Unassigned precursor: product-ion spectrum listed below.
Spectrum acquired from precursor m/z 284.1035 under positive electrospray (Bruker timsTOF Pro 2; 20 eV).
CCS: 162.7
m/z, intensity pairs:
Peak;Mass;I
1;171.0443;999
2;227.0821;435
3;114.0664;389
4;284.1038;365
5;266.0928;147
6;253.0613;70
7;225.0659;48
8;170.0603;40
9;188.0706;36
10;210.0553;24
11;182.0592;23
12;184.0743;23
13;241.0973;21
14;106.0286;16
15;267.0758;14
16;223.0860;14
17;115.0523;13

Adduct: [M+H]+
Neutral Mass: 283.0957
Precursor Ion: C15H14N3O3+
Fragments: 266.0928 C15H12N3O2+; 227.0821 C13H11N2O2+; 114.0664 C4H8N3O+
Neutral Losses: H2O (water) to 266.0928
Formula: C15H13N3O3
Rdbe: 11
Groups: amide, phenol, benzene ring
Smiles: CNC(=O)Cc1noc(-c2cc3ccccc3cc2O)n1
Name: 2-[5-(3-hydroxynaphthalen-2-yl)-1,2,4-oxadiazol-3-yl]-N-methylacetamide
